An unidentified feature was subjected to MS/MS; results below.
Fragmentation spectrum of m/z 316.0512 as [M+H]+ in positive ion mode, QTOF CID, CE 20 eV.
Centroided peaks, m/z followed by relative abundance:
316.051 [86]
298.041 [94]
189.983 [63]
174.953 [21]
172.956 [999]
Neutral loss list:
H2O (water) to 298.041
Assigned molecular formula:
C14H15Cl2NO3
Anyone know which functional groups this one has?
carboxylic acid; amide; benzene ring; aryl chloride
Known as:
4-(2,3-dichlorobenzamido)cyclohexane-1-carboxylic acid
Translate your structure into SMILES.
c1ccc(C(=O)NC2CCC(C(=O)O)CC2)c(Cl)c1Cl
